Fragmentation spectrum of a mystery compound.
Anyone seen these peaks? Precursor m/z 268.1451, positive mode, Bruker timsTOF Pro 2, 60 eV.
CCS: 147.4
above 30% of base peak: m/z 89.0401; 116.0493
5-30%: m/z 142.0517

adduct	[M+H]+
neutral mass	267.1372
precursor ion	C16H18N3O+
fragments	142.0517 C9H6N2+, 89.0401 C7H5+
formula	C16H17N3O
rdbe	10
groups	amide; benzene ring; pyrrolidine; pyrazole
smiles	O=C(c1ccccc1-n1cccn1)N1C2CCC1CC2
